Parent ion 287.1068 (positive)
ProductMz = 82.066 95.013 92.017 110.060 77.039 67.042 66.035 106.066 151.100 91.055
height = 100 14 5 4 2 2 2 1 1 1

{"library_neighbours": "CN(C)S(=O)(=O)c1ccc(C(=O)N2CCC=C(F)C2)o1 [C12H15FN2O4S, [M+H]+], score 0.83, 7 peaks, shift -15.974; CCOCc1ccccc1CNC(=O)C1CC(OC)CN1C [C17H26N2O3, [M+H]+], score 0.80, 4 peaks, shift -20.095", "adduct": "[M+H]+", "candidate_formulas": "C12H18N2O4S (+2.8 ppm), C17H15FO3 (-3.5 ppm), C10H15FN6OS (-5.9 ppm); 41 CHNOPSFCl formulas within 10 ppm", "formula": "C12H18N2O4S", "smiles": "C=C(C)CN(C)C(=O)c1ccc(S(=O)(=O)N(C)C)o1", "instrument": "Bruker timsTOF Pro 2", "collision_energy": "60 eV", "ccs": "162.6"}
